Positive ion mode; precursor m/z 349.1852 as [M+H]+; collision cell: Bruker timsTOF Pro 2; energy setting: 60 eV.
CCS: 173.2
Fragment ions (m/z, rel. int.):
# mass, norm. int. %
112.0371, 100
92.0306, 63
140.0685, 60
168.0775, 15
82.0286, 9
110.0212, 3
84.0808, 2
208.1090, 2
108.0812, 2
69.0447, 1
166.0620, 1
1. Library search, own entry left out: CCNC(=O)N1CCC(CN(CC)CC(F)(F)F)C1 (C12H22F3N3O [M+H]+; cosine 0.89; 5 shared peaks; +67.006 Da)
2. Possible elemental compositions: C10H21FN10O3 (-0.8 ppm), C15H23F3N4O2 (+1.8 ppm), C14H27F3O6 (+5.6 ppm), C17H30ClFN2S (-6.6 ppm), C15H28F4O2S (+9.5 ppm); 43 CHNOPSFCl formulas within 10 ppm
3. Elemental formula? C15H23F3N4O2
4. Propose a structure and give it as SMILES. CCN(CC1CCN(c2cc(=O)n(C)c(=O)n2C)C1)CC(F)(F)F
